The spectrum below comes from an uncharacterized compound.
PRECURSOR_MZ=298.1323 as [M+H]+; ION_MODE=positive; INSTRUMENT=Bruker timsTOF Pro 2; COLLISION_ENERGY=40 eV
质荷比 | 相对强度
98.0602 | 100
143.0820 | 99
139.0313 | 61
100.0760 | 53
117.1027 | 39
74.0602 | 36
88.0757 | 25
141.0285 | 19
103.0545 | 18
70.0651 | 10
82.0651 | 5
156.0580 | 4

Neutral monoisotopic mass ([M+H]+): 298.1323 - 1.0073 = 297.1250 Da
Formula: C14H20ClN3O2, +2.1 ppm, RDBE 6 (one of 28 candidates at 10 ppm).
What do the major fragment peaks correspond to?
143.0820 C6H11N2O2+, loss of C8H10ClN
139.0313 C8H8Cl+, loss of C6H13N3O2
117.1027 C5H13N2O+, loss of C9H8ClNO
100.0760 C5H10NO+, loss of C9H11ClN2O
98.0602 C5H8NO+, loss of C9H13ClN2O
88.0757 C4H10NO+, loss of C10H11ClN2O
74.0602 C3H8NO+, loss of C11H13ClN2O
We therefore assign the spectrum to O=C(NCCc1cccc(Cl)c1)NCC1CNCCO1, a compound of formula C14H20ClN3O2.
